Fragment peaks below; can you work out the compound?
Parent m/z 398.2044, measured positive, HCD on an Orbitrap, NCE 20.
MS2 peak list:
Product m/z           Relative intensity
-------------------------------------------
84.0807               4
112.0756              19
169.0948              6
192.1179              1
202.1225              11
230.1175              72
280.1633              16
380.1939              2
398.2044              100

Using [M+H]+, the arithmetic 398.2044 - 1.0073 gives 397.1971 Da for M.
A 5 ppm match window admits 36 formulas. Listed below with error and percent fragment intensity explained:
C18H23N9O2 -0.9 ppm, 94%
C20H26F3N3O2 -1.5 ppm, 100%
C17H27N5O6 +2.5 ppm, 93%
C21H30F2NO2P -2.8 ppm, 100%
C15H24FN9O3 -3.8 ppm, 94%
Fragment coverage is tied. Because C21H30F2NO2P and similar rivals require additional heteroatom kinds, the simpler C20H26F3N3O2 is chosen (-1.5 ppm; RDBE 8).
Fragment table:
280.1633 C12H21F3N3O+, loss of C8H6O
230.1175 C14H16NO2+, loss of C6H11F3N2
202.1225 C13H16NO+, loss of C7H11F3N2O
169.0948 C6H12F3N2+, loss of C14H15NO2
112.0756 C6H10NO+, loss of C14H17F3N2O
Substructure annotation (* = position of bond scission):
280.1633 *N1CCCC(C(=O)N2CCN(CC(F)(F)F)CC2)C1
230.1175 *C(=O)C1CCCN(C(=O)Cc2ccccc2)C1
202.1225 *C1CCCN(C(=O)Cc2ccccc2)C1
169.0948 *N1CCN(CC(F)(F)F)CC1
The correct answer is 2-phenyl-1-{3-[4-(2,2,2-trifluoroethyl)piperazine-1-carbonyl]piperidin-1-yl}ethan-1-one, C20H26F3N3O2, SMILES O=C(Cc1ccccc1)N1CCCC(C(=O)N2CCN(CC(F)(F)F)CC2)C1.
